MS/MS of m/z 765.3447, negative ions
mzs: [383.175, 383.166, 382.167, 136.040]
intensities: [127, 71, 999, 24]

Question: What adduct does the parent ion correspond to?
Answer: [2M-H]-
Question: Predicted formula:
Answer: C20H22FN5O2
Question: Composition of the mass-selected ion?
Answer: C40H43F2N10O4-
Question: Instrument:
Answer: Bruker timsTOF Pro 2
Question: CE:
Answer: 60 eV
Question: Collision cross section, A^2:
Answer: 269.9
